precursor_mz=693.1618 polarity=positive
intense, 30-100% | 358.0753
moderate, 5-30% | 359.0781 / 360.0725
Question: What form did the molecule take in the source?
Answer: [2M+Na]+
Question: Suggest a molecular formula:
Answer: C16H18ClN3OS
Question: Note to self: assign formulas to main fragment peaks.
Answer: 358.0753 C16H18ClN3NaOS+
Question: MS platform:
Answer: Bruker timsTOF Pro 2
Question: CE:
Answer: 20/40/60 eV combined
Question: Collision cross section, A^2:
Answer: 249.6
